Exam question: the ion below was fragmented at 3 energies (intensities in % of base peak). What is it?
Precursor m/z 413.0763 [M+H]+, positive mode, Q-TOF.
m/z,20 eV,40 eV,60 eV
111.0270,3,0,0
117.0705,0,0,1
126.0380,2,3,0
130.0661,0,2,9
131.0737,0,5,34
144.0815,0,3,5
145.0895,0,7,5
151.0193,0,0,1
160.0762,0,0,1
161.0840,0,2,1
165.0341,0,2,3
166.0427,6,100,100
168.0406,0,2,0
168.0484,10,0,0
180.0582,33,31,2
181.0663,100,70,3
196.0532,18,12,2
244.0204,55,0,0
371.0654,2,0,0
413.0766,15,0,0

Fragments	244.0204 C10H11ClNO2S+, 180.0582 C10H11ClN+, 166.0427 C9H9ClN+, 131.0737 C9H9N+
Formula	C18H21ClN2O3S2
Smiles	CC(=O)NCCc1ccc(S(=O)(=O)N2CC(C)(C)c3c(Cl)cccc32)s1
